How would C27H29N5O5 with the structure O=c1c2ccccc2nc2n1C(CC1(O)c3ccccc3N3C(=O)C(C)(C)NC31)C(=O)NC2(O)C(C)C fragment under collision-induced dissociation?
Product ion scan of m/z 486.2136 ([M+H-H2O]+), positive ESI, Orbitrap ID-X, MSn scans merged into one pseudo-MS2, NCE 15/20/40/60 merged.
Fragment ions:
(144.081, 13) (C10H10N+)
(167.073, 7) (C12H9N+)
(168.081, 18) (C12H10N+)
(185.108, 100) (C12H13N2+)
(211.087, 4) (C13H11N2O+)
(213.103, 70) (C13H13N2O+)
(256.108, 43) (C14H14N3O2+)
(468.203, 39) (C27H26N5O3+)
